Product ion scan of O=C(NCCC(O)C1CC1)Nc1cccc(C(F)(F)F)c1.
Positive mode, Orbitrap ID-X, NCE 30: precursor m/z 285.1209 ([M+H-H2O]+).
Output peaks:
55.054	35	C4H7+
56.049	346	C3H6N+
79.054	122	C6H7+
81.069	999	C6H9+
98.096	722	C6H12N+
162.052	24	C7H7F3N+
205.058	45	C8H8F3N2O+
285.121	46	C14H16F3N2O+
